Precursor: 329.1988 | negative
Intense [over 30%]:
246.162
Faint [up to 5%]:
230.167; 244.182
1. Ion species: [M-H]-
2. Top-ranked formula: C18H26N4O2
3. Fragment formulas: 246.162 C14H20N3O-
4. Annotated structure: Cc1cc(C(=O)Nc2cc(C3CCC(C(C)(C)C)CC3)n[nH]2)on1
5. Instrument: Bruker timsTOF Pro 2
6. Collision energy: 40 eV
7. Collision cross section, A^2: 196.2
